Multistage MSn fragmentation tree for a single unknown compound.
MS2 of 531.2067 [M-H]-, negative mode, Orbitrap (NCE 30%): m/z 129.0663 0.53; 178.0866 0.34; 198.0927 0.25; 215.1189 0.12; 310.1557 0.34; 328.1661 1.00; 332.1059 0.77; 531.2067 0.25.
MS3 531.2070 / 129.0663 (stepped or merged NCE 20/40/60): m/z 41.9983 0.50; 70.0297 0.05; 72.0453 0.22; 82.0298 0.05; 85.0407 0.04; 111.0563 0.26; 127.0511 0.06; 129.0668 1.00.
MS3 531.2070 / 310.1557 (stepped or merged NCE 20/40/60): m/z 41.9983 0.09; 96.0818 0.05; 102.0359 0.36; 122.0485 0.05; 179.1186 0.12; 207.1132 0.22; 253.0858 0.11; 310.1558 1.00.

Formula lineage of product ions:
C26H32FN4O5S-, minus C21H23FN2O3S gives C5H9N2O2-
C26H32FN4O5S-, minus C8H12FNO3S gives C18H20N3O2-
Give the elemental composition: C26H33FN4O5S
Translate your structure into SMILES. Cc1ncsc1-c1ccc(CNC(=O)C2CC(O)CN2C(=O)C(NC(=O)C2(F)CC2)C(C)(C)C)c(O)c1
